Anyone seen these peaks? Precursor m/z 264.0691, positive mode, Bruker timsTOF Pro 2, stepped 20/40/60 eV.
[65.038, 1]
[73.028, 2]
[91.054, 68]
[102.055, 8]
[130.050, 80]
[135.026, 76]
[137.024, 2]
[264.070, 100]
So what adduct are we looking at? [M+H-CH3OH]+
Neutral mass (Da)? 295.0878
Candidate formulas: C14H17NO4S (+0.7 ppm), C12H19F2NOS2 (+1.4 ppm), C9H18ClN5O2S (+3.6 ppm), C10H17NO9 (-7.8 ppm); 37 CHNOPSFCl formulas within 10 ppm
Chemical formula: C14H17NO4S
Major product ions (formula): 135.026 C8H7S+; 130.050 C5H8NO3+; 102.055 C4H8NO2+; 91.054 C7H7+
Which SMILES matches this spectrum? COCCN(CC(=O)O)C(=O)C1CSc2ccccc21
